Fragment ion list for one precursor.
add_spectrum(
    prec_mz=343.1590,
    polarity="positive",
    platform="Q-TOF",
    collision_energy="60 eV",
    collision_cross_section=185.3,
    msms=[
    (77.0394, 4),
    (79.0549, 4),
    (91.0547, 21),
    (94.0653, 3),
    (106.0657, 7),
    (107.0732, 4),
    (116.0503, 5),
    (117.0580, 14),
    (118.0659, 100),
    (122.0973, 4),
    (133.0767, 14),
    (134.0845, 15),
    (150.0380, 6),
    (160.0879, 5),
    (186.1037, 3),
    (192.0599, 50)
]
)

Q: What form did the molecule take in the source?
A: [M+H]+
Q: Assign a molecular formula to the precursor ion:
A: C18H23N4OS+
Q: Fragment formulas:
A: 192.0599 C9H10N3S+, 118.0659 C8H8N+, 117.0580 C8H7N+, 106.0657 C7H8N+, 91.0547 C7H7+
Q: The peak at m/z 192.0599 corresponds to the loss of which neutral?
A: C9H13NO
Q: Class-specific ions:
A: 77.0394 = phenyl
Q: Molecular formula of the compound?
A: C18H22N4OS
Q: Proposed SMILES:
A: Cc1ccc(-c2nnc(SCCCC3(C#N)CCOCC3)[nH]2)cc1
